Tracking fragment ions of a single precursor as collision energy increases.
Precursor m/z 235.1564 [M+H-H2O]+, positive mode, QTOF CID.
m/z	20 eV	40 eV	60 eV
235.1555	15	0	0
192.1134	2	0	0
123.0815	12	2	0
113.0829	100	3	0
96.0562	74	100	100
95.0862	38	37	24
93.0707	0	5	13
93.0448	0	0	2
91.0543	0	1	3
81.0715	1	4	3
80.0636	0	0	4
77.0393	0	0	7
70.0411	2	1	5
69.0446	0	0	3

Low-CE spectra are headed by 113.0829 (C4H9N4+); high-CE spectra are headed by 96.0562 (C4H6N3+).
Composition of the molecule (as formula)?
C12H20N4O2
What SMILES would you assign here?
CC(NC(=O)CC1(O)CCCCC1)c1nc[nH]n1
